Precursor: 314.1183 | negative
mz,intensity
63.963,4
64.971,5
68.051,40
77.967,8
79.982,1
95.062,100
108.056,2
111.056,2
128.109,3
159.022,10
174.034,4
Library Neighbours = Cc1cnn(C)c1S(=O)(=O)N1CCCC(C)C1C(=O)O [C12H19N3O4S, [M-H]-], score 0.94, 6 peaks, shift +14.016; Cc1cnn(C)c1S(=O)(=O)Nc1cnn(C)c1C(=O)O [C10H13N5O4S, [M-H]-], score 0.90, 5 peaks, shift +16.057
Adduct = [M-H]-
Candidate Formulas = C13H21N3O4S (+0.9 ppm), C11H23F2N3OS2 (+1.6 ppm), C12H23ClFNO5 (+2.2 ppm), C11H24ClFN3O2P (-7.3 ppm); 46 CHNOPSFCl formulas within 10 ppm
Formula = C13H21N3O4S
Smiles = Cc1cnn(C)c1S(=O)(=O)N1CCCCCCC1C(=O)O
Instrument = Bruker timsTOF Pro 2
Collision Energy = 60 eV
Ccs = 167.2
